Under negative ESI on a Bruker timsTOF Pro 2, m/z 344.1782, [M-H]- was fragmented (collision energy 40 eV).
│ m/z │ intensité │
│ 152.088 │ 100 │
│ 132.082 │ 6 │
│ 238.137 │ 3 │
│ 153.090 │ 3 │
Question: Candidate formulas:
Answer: C19H24FN3O2 (+0.6 ppm), C18H29ClFNO2 (-4.7 ppm), C13H26F3N3O4 (-6.0 ppm), C17H23F4N3 (+7.7 ppm); 36 CHNOPSFCl formulas within 10 ppm
Question: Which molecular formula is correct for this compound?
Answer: C19H24FN3O2
Question: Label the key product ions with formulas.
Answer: 238.137 C12H17FN3O-; 152.088 C9H11FN-; 132.082 C9H10N-
Question: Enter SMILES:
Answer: CN(C)Cc1ccc(CNC(=O)N(C)Cc2ccc(O)cc2)cc1F
